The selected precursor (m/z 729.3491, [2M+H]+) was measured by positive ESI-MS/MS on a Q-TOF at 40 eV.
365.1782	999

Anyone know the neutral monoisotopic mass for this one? 364.1699. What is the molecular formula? C21H21FN4O.
